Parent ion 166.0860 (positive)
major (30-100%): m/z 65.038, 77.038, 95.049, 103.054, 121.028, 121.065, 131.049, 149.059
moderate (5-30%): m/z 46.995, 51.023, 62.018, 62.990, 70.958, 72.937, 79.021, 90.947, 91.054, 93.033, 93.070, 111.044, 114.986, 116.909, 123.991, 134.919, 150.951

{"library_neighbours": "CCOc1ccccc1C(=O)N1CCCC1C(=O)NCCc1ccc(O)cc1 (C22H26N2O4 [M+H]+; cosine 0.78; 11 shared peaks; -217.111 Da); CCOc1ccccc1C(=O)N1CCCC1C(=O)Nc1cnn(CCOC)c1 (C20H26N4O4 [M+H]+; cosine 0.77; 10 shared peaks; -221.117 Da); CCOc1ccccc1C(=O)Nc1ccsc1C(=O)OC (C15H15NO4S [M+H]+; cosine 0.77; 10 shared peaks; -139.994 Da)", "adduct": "[M+H]+", "formula": "C9H11NO2", "fragments": "149.059 C9H9O2+; 121.065 C8H9O+; 121.028 C7H5O2+", "diagnostic_ions": "77.038 = phenyl", "smiles": "CCOc1ccccc1C(N)=O", "name": "2-ETHOXYBENZAMIDE", "instrument": "Orbitrap ID-X, MSn scans merged into one pseudo-MS2", "collision_energy": "merged NCE 20/30/40/60"}
